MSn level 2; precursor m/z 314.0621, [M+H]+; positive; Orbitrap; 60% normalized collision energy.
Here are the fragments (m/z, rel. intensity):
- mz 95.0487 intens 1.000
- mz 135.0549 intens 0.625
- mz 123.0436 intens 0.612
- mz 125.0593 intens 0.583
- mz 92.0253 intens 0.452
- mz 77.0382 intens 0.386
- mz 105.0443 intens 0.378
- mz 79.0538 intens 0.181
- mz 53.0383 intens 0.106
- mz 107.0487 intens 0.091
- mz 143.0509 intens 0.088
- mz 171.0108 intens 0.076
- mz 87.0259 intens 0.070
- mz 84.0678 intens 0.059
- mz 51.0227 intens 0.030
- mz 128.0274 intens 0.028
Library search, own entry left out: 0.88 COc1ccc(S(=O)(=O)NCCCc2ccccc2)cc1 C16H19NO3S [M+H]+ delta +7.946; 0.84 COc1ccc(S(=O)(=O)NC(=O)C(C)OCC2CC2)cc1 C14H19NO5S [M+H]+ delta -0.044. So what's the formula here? C12H15N3O3S2. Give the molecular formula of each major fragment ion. 171.0108 C7H7O3S+, 143.0509 C5H9N3S+, 107.0487 C7H7O+, 95.0487 C6H7O+, 79.0538 C6H7+, 77.0382 C6H5+. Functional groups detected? methoxy; sulfonamide; benzene ring. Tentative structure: COc1ccc(S(=O)(=O)Nc2nnc(C(C)C)s2)cc1.
